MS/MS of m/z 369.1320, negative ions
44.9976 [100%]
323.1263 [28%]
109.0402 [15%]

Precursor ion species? [M+HCOO]-. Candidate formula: C16H16N6O2. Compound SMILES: Cn1cc(-c2cc(CNC(=O)Cn3ncccc3=O)ccn2)cn1. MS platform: Orbitrap ID-X. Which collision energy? NCE 15.
